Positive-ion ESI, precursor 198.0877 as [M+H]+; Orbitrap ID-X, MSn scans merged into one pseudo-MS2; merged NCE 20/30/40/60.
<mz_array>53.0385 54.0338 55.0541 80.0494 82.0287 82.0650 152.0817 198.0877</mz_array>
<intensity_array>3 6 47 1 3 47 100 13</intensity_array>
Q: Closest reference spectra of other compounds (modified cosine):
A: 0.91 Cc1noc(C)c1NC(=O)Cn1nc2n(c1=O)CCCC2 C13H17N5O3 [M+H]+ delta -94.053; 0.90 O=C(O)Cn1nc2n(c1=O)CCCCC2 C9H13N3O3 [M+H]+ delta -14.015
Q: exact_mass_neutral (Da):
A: 197.0800
Q: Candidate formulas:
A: C8H11N3O3 (+1.9 ppm), C6H13F2N3S (+3.0 ppm), C5H12FN3O4 (-3.9 ppm)
Q: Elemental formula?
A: C8H11N3O3
Q: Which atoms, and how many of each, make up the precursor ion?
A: C8H12N3O3+
Q: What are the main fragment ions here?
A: 152.0817 C7H10N3O+, 55.0541 C4H7+
Q: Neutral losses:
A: CH2O2 (formic acid (or H2O + CO)) to 152.0817
Q: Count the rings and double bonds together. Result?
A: 5
Q: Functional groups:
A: carboxylic acid
Q: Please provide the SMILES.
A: O=C(O)Cn1nc2n(c1=O)CCCC2
